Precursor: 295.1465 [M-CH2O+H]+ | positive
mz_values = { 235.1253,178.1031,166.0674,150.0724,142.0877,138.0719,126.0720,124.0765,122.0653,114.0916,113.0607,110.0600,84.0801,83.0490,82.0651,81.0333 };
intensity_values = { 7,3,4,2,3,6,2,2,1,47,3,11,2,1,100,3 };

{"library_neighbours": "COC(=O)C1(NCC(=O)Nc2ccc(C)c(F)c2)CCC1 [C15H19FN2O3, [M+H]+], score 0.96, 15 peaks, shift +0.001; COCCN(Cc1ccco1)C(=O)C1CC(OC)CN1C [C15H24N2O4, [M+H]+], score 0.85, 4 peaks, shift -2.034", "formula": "C16H24N2O3S", "precursor_ion": "C15H23N2O2S+", "smiles": "Cc1ccc(CNC(=O)NCC2CCS(=O)(=O)CC2)c(C)c1", "instrument": "Bruker timsTOF Pro 2", "collision_energy": "40 eV", "ccs": "169.4"}
